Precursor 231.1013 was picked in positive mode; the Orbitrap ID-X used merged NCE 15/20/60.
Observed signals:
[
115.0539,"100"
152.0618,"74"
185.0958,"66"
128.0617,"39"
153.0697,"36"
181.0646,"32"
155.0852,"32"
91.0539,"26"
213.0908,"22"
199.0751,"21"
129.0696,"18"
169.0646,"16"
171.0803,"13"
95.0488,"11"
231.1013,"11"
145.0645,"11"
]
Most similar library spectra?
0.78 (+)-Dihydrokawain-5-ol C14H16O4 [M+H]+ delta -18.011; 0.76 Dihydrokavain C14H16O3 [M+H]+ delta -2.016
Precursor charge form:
[M+H]+
Which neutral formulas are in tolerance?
C12H16F2S (-0.2 ppm), C14H14O3 (-1.2 ppm), C5H16FN4O3P (-1.7 ppm), C6H16ClFN4O2 (-2.4 ppm), C7H14N6OS (-4.2 ppm); 8 CHNOPSFCl formulas within 5 ppm
MolecularFormula:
C14H14O3
Can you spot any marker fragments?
91.0539 = benzyl/tropylium
What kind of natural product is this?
Shikimates and Phenylpropanoids > Styrylpyrones > Kavalactones and derivatives
Any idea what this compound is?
Kawain
Structure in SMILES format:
COC1=CC(=O)OC(C=Cc2ccccc2)C1
